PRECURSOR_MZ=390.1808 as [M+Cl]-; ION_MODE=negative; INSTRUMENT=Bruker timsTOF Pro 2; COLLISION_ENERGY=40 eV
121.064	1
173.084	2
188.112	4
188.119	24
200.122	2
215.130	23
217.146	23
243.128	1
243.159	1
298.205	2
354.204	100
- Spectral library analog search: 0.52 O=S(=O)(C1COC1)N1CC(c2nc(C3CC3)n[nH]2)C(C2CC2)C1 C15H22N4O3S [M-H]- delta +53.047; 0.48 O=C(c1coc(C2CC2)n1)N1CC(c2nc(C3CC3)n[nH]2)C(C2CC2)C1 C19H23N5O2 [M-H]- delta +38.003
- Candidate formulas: C10H29N9O3S (0.0 ppm), C18H25N7O (-1.9 ppm), C10H26FN9O4 (+6.3 ppm), C15H28F3N3O3 (+8.8 ppm), C13H25N9O3 (+9.5 ppm); 33 CHNOPSFCl formulas within 10 ppm
- Predicted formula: C18H25N7O
- Which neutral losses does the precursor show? ClH (hydrogen chloride) to 354.204
- Canonical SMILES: CCn1nnc(C)c1C(=O)N1CC(c2nc(C3CC3)n[nH]2)C(C2CC2)C1
